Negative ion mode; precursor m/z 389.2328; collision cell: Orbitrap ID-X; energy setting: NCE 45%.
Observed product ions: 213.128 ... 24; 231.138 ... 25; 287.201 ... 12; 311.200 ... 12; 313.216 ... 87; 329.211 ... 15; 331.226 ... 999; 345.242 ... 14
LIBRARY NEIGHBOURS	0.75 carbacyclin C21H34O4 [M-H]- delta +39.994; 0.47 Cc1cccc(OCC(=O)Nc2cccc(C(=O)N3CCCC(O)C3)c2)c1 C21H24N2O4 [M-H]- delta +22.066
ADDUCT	[M-H]-
NEUTRAL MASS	390.2406
CANDIDATE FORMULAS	C17H27FN10 (-0.9 ppm), C23H34O5 (-1.4 ppm), C19H30F4N4 (-1.5 ppm), C16H34N6O3S (-3.2 ppm), C16H31F5N4O (-4.4 ppm); 19 CHNOPSFCl formulas within 5 ppm
FORMULA	C23H34O5
FRAGMENTS	331.226 C21H31O3-; 313.216 C21H29O2-
CLASS	Benzene and substituted derivatives / Phenoxyacetic acid derivatives
NAME	Treprostinil
SMILES	CCCCCC(O)CCC1C(O)CC2Cc3c(cccc3OCC(=O)O)CC21
